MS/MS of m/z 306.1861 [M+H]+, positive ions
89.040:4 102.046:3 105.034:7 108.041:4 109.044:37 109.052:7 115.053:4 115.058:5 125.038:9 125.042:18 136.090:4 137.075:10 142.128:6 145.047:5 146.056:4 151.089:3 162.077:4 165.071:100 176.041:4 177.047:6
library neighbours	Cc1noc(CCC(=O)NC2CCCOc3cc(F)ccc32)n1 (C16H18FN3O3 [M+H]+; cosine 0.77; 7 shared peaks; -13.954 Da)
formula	C18H24FNO2
smiles	Fc1ccc2c(c1)OCCCC2NC1CC2(CCOCC2)C1
instrument	Bruker timsTOF Pro 2
collision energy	20/40/60 eV combined
